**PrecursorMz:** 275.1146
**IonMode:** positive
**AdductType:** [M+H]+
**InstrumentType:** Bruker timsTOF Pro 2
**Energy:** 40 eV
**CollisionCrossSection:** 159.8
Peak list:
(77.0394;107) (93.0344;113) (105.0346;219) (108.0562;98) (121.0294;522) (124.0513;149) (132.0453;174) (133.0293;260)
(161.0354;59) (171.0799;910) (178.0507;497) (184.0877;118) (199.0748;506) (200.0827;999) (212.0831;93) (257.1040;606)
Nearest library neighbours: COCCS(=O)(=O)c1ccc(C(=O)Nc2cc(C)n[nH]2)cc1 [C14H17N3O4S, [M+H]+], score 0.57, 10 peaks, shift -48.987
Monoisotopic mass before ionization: 274.1066
Suggest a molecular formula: C13H14N4O3
What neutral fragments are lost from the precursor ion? H2O (water) to 257.1040
Any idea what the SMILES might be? Cn1ccc(NC(=O)c2cccc(OCC(N)=O)c2)n1
